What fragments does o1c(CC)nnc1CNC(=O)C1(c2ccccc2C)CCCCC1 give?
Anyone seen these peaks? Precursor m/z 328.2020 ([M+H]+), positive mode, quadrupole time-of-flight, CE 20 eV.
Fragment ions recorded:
99.056 3
105.070 34
128.082 17
173.133 100
328.203 3
CCS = 180.3
